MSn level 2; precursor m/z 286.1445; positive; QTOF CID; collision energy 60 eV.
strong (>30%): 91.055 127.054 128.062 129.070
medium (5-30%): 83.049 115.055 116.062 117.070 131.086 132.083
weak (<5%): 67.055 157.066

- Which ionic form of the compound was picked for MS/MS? [M+H]+
- Deduce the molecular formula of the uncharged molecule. C17H19NO3
- Best-matching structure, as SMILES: O=C1CC2(CCc3ccccc32)C(=O)N1CC1CCOC1
